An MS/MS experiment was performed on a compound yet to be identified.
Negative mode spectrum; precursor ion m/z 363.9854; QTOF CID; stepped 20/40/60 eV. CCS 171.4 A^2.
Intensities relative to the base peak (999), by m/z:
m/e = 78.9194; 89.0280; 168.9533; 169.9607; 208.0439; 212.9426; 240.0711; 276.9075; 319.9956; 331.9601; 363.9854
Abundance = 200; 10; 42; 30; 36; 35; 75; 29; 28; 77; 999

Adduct [M-H]- -> M = 363.9854 + 1.0073 = 364.9927 Da
Elemental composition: C12H16BrNO5S, -1.6 ppm, RDBE 5.
Main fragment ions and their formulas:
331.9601 C11H11BrNO4S-, loss of methanol (CH4O)
240.0711 C11H14NO3S-, loss of CHBrO2
208.0439 C10H10NO2S-, loss of C2H5BrO3
168.9533 C6H4BrN-, loss of C6H11O5S
78.9194 Br-, loss of C12H15NO5S; bromide
Identified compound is 3-bromo-5-(2-methoxybutanesulfonamido)benzoic acid; C12H16BrNO5S; CCC(CS(=O)(=O)Nc1cc(Br)cc(C(=O)O)c1)OC
